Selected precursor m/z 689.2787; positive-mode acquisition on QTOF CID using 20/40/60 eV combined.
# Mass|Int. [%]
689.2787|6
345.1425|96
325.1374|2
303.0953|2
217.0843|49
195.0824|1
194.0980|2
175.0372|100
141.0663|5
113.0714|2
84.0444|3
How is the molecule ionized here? [2M+H]+
Empirical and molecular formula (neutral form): C16H19F3N2O3
Identify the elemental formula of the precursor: C32H39F6N4O6+
How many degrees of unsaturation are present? 7
What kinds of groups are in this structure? amide; lactam; benzene ring; trifluoromethyl
Candidate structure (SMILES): O(c1ccc(CNC(=O)C2CCC(=O)N2)c(C(F)(F)F)c1)C(C)C
